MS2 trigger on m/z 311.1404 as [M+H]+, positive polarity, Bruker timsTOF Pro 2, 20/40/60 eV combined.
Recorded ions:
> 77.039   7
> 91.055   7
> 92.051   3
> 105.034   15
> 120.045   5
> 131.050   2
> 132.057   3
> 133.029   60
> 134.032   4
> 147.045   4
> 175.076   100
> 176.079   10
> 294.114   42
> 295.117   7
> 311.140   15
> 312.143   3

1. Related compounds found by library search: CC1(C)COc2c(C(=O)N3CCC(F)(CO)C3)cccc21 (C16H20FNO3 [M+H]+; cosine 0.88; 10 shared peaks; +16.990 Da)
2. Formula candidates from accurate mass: C18H18N2O3 (+4.5 ppm), C14H22F3O2P (+7.0 ppm), C13H19ClN6O (+7.2 ppm); 38 CHNOPSFCl formulas within 10 ppm
3. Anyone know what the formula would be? C18H18N2O3
4. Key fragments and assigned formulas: 294.114 C18H16NO3+; 175.076 C11H11O2+; 147.045 C9H7O2+; 133.029 C8H5O2+; 120.045 C7H6NO+; 105.034 C7H5O+; 91.055 C7H7+; 77.039 C6H5+
5. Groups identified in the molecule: amide, benzene ring
6. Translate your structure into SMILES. CC1Oc2c(C(=O)Nc3cccc(C(N)=O)c3)cccc2C1C
